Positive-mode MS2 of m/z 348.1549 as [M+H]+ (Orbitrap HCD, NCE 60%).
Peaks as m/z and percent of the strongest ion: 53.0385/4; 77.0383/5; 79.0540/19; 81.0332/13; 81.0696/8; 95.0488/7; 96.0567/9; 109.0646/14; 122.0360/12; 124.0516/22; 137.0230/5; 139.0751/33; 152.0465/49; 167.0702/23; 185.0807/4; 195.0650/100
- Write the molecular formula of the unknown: C17H21N3O5
- Predicted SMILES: COc1cc(C(=O)NCc2nc(=O)c(C)c(C)[nH]2)cc(OC)c1OC
